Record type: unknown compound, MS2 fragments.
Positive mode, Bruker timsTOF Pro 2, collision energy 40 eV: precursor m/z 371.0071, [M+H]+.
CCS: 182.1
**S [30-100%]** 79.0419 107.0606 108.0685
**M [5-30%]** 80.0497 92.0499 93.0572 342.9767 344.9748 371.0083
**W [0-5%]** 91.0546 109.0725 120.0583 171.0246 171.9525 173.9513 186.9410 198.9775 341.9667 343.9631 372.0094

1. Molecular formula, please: C14H15BrN2O3S
2. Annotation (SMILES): O=S(=O)(NCc1cccnc1)c1ccc(Br)c(OCC)c1
3. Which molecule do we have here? 4-bromo-3-ethoxy-N-[(pyridin-3-yl)methyl]benzene-1-sulfonamide
